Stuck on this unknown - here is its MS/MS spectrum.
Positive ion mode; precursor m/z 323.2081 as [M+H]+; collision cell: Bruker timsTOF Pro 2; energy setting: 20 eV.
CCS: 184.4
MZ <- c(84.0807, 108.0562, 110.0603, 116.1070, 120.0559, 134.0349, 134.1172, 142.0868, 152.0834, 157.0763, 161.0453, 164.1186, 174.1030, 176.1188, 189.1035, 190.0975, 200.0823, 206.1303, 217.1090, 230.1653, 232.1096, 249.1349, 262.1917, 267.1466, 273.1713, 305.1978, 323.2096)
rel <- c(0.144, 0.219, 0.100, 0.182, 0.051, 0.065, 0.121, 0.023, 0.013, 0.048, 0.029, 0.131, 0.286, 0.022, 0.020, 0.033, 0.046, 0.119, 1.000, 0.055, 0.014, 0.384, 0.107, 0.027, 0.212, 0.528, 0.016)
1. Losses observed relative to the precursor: H2O (water) to 305.1978
2. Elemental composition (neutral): C16H26N4O3
3. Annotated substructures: alcohol; methoxy; nitrile; urea
4. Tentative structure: COCCC(C)(O)CNC(=O)Nc1cc(C#N)cn1C(C)(C)C
5. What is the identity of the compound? 1-(1-tert-butyl-4-cyano-1H-pyrrol-2-yl)-3-(2-hydroxy-4-methoxy-2-methylbutyl)urea
